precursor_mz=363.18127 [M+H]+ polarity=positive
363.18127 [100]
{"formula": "C21H22N4O2", "precursor_ion": "C21H23N4O2+", "instrument": "Orbitrap ID-X", "collision_energy": "NCE 20%"}
